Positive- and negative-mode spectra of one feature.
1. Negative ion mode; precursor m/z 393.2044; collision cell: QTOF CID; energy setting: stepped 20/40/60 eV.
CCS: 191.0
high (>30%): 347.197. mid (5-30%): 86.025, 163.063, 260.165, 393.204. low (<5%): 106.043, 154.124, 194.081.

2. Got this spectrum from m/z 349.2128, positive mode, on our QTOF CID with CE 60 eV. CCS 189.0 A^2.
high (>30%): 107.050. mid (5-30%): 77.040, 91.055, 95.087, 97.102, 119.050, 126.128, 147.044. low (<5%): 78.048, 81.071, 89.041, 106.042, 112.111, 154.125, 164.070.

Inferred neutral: 348.2062 from 393.2044 as [M+HCOO]-, 348.2055 from 349.2128 as [M+H]+
Q: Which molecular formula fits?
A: C19H28N2O4
Q: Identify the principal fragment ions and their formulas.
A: from the [M+HCOO]- precursor, 347.197 C19H27N2O4-, 260.165 C16H22NO2-, 194.081 C10H12NO3-, 154.124 C9H16NO-, 86.025 C3H4NO2-
Q: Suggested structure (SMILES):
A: CC1CCC(NC(=O)COc2ccc(CC(=O)NCCO)cc2)CC1
